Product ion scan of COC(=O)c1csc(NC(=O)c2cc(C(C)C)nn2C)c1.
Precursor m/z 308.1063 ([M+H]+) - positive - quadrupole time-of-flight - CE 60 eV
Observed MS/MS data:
80.0131 = 13;
80.0491 = 12;
81.0446 = 54 <C4H5N2+>;
82.0650 = 10;
83.0603 = 36 <C4H7N2+>;
107.0600 = 11 <C6H7N2+>;
108.0684 = 50 <C6H8N2+>;
109.0397 = 100 <C5H5N2O+>;
109.0760 = 20 <C6H9N2+>;
123.0920 = 22 <C7H11N2+>;
123.9853 = 30 <C5H2NOS+>;
135.0554 = 15 <C7H7N2O+>;
136.0639 = 18 <C7H8N2O+>;
137.0705 = 16 <C7H9N2O+>;
151.0871 = 77 <C8H11N2O+>;
151.9801 = 17 <C6H2NO2S+>
